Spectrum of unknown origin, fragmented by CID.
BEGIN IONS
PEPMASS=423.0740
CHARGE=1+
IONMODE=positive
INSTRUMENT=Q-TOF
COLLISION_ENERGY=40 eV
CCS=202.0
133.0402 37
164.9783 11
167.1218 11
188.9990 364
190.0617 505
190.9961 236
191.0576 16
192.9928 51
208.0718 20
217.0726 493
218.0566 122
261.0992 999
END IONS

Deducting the [M+H]+ adduct from the precursor gives 423.0740 - 1.0073 = 422.0667 Da.
Accurate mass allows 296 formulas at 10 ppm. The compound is C17H16Cl2N6O3 (+1.5 ppm, 12 rings plus double bonds).
The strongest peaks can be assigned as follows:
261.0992 C12H13N4O3+, loss of C5H4Cl2N2
190.0617 C9H8N3O2+, loss of C8H9Cl2N3O
188.9990 C7H7Cl2N2+, loss of C10H10N4O3
For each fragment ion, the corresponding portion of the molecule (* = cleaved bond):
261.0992 *CCNC(=O)c1ccc2c(=O)n(C)c(=O)n(C)c2n1
190.0617 *c1ccc2c(=O)n(C)c(=O)n(C)c2n1
188.9990 *CCNc1ncc(Cl)cc1Cl
Record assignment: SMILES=Cn1c(=O)c2ccc(C(=O)NCCNc3ncc(Cl)cc3Cl)nc2n(C)c1=O; formula=C17H16Cl2N6O3
